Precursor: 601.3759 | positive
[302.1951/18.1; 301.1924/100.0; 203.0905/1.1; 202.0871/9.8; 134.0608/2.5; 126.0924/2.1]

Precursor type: [2M+H]+. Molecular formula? C18H24N2O2. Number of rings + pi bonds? 8. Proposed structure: Cc1cc(C(=O)N2CCCC(C)C2)ccc1NC(=O)C1CC1. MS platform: Bruker timsTOF Pro 2. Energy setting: 20/40/60 eV combined. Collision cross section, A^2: 245.1.
